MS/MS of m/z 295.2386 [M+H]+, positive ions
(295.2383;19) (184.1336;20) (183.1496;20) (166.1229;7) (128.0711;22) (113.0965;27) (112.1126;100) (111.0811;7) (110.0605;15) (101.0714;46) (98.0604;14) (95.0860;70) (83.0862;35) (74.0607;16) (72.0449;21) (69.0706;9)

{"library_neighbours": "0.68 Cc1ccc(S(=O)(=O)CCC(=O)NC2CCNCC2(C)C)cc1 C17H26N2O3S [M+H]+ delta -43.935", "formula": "C17H30N2O2", "smiles": "CC1(C)CC(NC(=O)C2CN(C3CCCCC3)C2)CCO1", "name": "1-cyclohexyl-N-(2,2-dimethyloxan-4-yl)azetidine-3-carboxamide", "instrument": "Bruker timsTOF Pro 2", "collision_energy": "40 eV", "ccs": "185.0"}
